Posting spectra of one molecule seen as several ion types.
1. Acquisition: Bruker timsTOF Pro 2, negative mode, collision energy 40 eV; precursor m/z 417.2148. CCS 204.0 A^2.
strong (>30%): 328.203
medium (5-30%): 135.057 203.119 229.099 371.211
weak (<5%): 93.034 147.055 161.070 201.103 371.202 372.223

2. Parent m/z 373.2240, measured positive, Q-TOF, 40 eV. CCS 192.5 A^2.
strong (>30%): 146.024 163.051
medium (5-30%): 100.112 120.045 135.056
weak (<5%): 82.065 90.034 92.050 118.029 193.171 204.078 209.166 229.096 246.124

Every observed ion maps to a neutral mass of 372.2166 from 417.2148 as [M+HCOO]-; 372.2167 from 373.2240 as [M+H]+.
Question: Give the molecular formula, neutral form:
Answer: C20H28N4O3
Question: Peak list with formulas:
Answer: from the [M+H]+ precursor, 163.051 C8H7N2O2+; 146.024 C8H4NO2+; 135.056 C7H7N2O+; 120.045 C7H6NO+; 100.112 C6H14N+
Question: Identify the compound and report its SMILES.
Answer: CC1CCCN(C(=O)C2CCN(C(=O)c3cccc(NC(N)=O)c3)CC2)C1
Question: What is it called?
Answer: {3-[4-(3-methylpiperidine-1-carbonyl)piperidine-1-carbonyl]phenyl}urea
